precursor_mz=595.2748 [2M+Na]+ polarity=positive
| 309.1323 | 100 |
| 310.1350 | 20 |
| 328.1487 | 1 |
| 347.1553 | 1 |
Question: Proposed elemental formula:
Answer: C15H18N4O2
Question: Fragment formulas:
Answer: 309.1323 C15H18N4NaO2+
Question: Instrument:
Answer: Bruker timsTOF Pro 2
Question: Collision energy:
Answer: stepped 20/40/60 eV
Question: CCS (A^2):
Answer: 253.7
